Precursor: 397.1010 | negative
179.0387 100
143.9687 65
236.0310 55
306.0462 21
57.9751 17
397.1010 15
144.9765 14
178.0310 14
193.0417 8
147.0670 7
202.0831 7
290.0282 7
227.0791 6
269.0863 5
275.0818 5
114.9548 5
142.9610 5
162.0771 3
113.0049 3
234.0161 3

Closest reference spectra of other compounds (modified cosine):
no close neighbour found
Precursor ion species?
[M-H]-
What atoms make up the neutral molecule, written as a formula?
C17H18N8S2
Ion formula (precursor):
C17H17N8S2-
Can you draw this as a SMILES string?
Cc1cc(C)n2nc(SCc3nnc(SCc4ccccc4)n3N)nc2n1
Instrument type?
Orbitrap ID-X
Which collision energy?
NCE 30
